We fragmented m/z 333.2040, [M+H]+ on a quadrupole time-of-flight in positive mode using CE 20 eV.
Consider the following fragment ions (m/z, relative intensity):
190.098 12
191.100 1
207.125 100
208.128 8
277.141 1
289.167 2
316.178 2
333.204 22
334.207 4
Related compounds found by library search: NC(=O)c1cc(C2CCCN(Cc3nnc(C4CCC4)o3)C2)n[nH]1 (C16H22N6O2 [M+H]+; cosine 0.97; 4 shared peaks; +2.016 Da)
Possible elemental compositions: C18H27F3O2 (+1.2 ppm), C16H24N6O2 (+2.0 ppm), C10H26F2N6O4 (-4.9 ppm), C17H29FO5 (-9.6 ppm); 27 CHNOPSFCl formulas within 10 ppm
Elemental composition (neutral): C16H24N6O2
What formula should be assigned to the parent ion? C16H25N6O2+
Candidate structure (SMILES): CC(C)(C)c1noc(CN2CCCC(c3cc(C(N)=O)[nH]n3)C2)n1
Identity: 3-{1-[(3-tert-butyl-1,2,4-oxadiazol-5-yl)methyl]piperidin-3-yl}-1H-pyrazole-5-carboxamide
